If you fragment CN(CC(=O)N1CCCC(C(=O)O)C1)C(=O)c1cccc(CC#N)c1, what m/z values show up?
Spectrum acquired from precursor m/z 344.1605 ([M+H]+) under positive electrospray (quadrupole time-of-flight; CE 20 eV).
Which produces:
dominant [>30%]: 144.0451 [C9H6NO+], 187.0868 [C11H11N2O+], 215.0820 [C12H11N2O2+]. minor [<5%]: 130.0857 [C6H12NO2+], 140.1092 [C8H14NO+], 170.0813 [C8H12NO3+].
